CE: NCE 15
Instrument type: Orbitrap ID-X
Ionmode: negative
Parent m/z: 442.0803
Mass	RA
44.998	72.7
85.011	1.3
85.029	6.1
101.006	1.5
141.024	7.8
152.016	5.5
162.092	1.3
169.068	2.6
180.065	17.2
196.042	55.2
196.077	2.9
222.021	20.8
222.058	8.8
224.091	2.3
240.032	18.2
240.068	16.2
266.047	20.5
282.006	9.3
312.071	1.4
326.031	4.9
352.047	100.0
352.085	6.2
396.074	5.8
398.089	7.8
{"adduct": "[M+HCOO]-", "formula": "C17H19NO8S", "fragments": "240.032 C10H10NO4S-; 196.042 C9H10NO2S-; 44.998 CHO2-", "rdbe": "9", "smiles": "Cc1oc(=O)oc1COC(=O)C1=C(C2CCCO2)SC2C(C(C)O)C(=O)N12"}
